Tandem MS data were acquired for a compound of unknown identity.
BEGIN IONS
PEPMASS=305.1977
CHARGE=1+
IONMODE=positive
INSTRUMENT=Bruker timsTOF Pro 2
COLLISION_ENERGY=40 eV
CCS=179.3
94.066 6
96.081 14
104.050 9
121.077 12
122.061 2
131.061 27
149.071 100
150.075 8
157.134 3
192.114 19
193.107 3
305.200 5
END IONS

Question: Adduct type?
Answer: [M+H]+
Question: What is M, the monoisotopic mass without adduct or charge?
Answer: 304.1899
Question: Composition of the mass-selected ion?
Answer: C16H25N4O2+
Question: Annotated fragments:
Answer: 192.114 C10H14N3O+, 149.071 C8H9N2O+, 131.061 C8H7N2+, 121.077 C7H9N2+, 104.050 C7H6N+, 96.081 C6H10N+, 94.066 C6H8N+
Question: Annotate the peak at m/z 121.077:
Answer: C7H9N2+
Question: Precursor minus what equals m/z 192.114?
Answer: C6H11NO
Question: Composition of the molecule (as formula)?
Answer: C16H24N4O2
Question: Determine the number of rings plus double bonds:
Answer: 7
Question: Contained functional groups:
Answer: amide, tertiary amine, piperidine, morpholine, pyrimidine
Question: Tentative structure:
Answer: CC(C)c1ncncc1C(=O)N1CCOC2CCN(C)CC21
